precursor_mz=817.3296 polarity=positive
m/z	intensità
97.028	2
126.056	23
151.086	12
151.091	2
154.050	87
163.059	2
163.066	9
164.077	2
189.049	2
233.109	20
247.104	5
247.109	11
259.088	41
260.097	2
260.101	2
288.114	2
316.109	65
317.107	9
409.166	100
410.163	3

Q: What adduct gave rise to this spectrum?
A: [2M+H]+
Q: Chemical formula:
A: C22H21FN4O3
Q: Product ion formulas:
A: 316.109 C16H15FN3O3+; 259.088 C14H12FN2O2+; 163.066 C9H8FN2+; 154.050 C7H8NO3+; 151.086 C8H11N2O+
Q: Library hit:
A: 2-{[(2S,3S)-2-[1-(2-fluorophenyl)-1H-pyrazol-4-yl]oxolan-3-yl]formamido}-N-phenylacetamide
Q: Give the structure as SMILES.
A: O=C(CNC(=O)C1CCOC1c1cnn(-c2ccccc2F)c1)Nc1ccccc1
Q: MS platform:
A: Bruker timsTOF Pro 2
Q: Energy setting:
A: 40 eV
Q: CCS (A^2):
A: 262.2
